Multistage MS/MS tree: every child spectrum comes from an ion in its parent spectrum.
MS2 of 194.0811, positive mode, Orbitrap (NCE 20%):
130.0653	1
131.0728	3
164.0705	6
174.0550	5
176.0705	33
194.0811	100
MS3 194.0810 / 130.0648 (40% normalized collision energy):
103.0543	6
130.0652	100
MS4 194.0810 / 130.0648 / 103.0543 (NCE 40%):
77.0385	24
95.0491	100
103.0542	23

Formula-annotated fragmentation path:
C10H12NO3+, minus CH4O3 gives C9H8N+, minus CHN gives C8H7+
Give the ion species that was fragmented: [M+H]+
Neutral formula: C10H11NO3
What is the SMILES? O=C(O)c1ccnc(C2CCCO2)c1
